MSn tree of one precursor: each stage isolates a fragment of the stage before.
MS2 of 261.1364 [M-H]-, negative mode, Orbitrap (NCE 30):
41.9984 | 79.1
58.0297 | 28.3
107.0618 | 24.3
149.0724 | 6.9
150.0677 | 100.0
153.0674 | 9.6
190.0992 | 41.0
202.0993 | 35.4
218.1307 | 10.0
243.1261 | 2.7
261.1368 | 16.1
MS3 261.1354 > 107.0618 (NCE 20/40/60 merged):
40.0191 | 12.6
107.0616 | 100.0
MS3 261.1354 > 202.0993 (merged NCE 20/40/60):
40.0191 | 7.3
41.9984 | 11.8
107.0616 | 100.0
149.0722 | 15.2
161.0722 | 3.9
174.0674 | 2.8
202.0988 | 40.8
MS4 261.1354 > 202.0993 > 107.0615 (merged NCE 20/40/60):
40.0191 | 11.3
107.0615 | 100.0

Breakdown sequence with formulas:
C13H17N4O2- -(C7H10N2O2)-> C6H7N2-
C13H17N4O2- -(C2H5NO)-> C11H12N3O- -(C5H5NO)-> C6H7N2-
Formula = C13H18N4O2
Smiles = C(N)(=O)CC1(NC(=O)c2cnc(C)nc2C)CCC1
